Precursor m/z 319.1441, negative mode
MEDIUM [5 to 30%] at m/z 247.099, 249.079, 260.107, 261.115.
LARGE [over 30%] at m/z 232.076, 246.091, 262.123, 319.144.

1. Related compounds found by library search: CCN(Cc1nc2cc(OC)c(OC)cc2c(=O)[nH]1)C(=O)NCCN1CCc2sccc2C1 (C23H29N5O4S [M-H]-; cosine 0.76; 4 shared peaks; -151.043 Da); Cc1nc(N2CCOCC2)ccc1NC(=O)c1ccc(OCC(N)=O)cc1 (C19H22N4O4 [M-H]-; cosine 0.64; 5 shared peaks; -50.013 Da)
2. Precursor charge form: [M-H]-
3. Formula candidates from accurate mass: C13H25FN4S2 (+2.8 ppm), C12H21F5N2O2 (-2.9 ppm), C20H20N2O2 (-3.4 ppm), C12H22ClFN6O (-4.3 ppm), C13H25F4O2P (-4.5 ppm); 17 CHNOPSFCl formulas within 5 ppm
4. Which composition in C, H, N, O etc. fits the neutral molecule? C20H20N2O2
5. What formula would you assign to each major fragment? 262.123 C18H16NO-; 261.115 C18H15NO-; 247.099 C17H13NO-; 246.091 C17H12NO-; 232.076 C16H10NO-
6. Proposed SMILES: COc1cccc(-c2[nH]c3ccccc3c2C2CCC(=O)N2C)c1
7. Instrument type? Orbitrap ID-X
8. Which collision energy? NCE 45%
